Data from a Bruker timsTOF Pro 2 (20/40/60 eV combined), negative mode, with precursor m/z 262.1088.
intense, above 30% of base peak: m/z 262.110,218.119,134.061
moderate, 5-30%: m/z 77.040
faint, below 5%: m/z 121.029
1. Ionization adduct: [M-H]-
2. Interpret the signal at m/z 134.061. C8H8NO-
3. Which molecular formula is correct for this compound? C14H17NO4
4. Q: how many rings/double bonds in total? 7
5. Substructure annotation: carboxylic acid; amide; benzene ring
6. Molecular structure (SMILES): CN(CC1CCOC1)C(=O)c1cccc(C(=O)O)c1
